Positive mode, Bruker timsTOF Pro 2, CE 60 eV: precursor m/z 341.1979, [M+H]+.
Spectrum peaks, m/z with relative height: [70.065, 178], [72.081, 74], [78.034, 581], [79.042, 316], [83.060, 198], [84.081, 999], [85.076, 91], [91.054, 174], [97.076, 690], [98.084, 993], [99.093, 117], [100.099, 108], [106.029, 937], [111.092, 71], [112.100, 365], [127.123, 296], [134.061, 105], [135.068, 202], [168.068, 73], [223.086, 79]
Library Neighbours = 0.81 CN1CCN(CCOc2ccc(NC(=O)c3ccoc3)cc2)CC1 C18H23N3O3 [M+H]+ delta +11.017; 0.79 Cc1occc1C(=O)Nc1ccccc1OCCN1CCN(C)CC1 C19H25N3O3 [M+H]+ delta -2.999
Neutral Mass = 340.1899
Candidate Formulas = C13H30Cl2N6 (-0.8 ppm), C19H24N4O2 (+2.1 ppm), C15H32O6S (-3.9 ppm), C15H30ClFN2O3 (-6.7 ppm), C9H28N10S2 (-9.9 ppm); 39 CHNOPSFCl formulas within 10 ppm
Formula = C19H24N4O2
Fragments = 106.029 C6H4NO+, 98.084 C5H10N2+, 97.076 C5H9N2+, 84.081 C5H10N+, 78.034 C5H4N+
Smiles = CN1CCN(CCOc2ccc(NC(=O)c3ccncc3)cc2)CC1
